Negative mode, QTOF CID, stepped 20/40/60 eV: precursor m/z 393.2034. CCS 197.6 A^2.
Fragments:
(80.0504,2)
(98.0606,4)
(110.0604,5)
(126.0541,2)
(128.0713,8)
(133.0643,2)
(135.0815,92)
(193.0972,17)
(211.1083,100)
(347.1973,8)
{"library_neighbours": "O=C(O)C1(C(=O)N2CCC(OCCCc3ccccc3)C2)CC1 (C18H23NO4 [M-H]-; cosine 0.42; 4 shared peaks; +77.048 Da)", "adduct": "[M+HCOO]-", "neutral_mass": "348.2049", "formula": "C19H28N2O4", "fragments": "347.1973 C19H27N2O4-; 211.1083 C10H15N2O3-; 193.0972 C10H13N2O2-; 135.0815 C9H11O-; 128.0713 C6H10NO2-; 110.0604 C6H8NO-; 98.0606 C5H8NO-", "neutral_losses": "CH2O2 (formic acid from the adduct) to 347.1973", "smiles": "Cc1cc(C)c(C)c(OCCC(=O)NCC2(C(N)=O)CCOCC2)c1"}
